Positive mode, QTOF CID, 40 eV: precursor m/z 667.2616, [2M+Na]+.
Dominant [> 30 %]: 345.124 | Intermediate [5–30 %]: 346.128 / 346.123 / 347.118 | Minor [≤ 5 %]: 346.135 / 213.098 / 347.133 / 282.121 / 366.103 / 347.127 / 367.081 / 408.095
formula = C16H22N2O3S
precursor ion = C32H44N4NaO6S2+
